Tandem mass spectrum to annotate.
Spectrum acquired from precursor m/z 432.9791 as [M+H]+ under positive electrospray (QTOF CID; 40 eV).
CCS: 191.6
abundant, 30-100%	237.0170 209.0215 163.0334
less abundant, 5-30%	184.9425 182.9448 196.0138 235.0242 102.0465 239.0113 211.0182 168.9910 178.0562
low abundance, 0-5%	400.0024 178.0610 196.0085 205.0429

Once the [M+H]+ adduct is accounted for, M = 432.9791 - 1.0073 = 431.9718 Da.
Elemental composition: C17H13BrN4OS2, +0.9 ppm, RDBE 13.
Fragment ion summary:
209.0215 C9H9N2S2+, loss of C8H5BrN2O
196.0138 C8H8N2S2+, loss of C9H6BrN2O
163.0334 C8H7N2S+, loss of C9H7BrN2OS
Bond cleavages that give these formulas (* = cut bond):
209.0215 *CSc1ncnc2sc(C)c(C)c12
196.0138 *Sc1ncnc2sc(C)c(C)c12
163.0334 *c1ncnc2sc(C)c(C)c12
Pretty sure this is Cc1sc2ncnc(SCc3nnc(-c4ccccc4Br)o3)c2c1C - formula checks out as C17H13BrN4OS2.
